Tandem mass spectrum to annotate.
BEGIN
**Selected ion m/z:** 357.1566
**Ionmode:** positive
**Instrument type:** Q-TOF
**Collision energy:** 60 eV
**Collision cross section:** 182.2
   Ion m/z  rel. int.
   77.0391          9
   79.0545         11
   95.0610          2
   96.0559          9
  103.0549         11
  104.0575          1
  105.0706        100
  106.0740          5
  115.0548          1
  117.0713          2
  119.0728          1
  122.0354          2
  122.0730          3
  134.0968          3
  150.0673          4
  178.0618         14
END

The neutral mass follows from [M+H]+ as 357.1566 - 1.0073 = 356.1493 Da.
Of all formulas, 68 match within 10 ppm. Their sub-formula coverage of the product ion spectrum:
C11H20N10O2S +0.5 ppm, 100%
C15H21FN4O5 -0.8 ppm, 100%
C18H20N4O4 +2.4 ppm, 100%
Fragment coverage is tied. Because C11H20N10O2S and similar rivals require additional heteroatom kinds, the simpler C18H20N4O4 is chosen (+2.4 ppm; RDBE 11).
Candidate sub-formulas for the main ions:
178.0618 C8H8N3O2+, loss of C10H13NO2
150.0673 C7H8N3O+, loss of C11H13NO3
122.0730 C6H8N3+, loss of C12H13NO4
105.0706 C8H9+, loss of C10H12N4O4
103.0549 C8H7+, loss of C10H14N4O4
96.0559 C4H6N3+, loss of C14H15NO4
79.0545 C6H7+, loss of C12H14N4O4
77.0391 C6H5+, loss of C12H16N4O4; phenyl
The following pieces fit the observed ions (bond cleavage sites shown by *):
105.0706 *CCc1ccccc1
103.0549 *CCc1ccccc1
96.0559 *Cn1ccc(N*)n1
79.0545 *c1ccccc1
We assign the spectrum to 2-{3-[5-oxo-1-(2-phenylethyl)pyrrolidine-3-amido]-1H-pyrazol-1-yl}acetic acid, formula C18H20N4O4, SMILES c1cc(NC(=O)C2CC(=O)N(CCc3ccccc3)C2)nn1CC(=O)O.
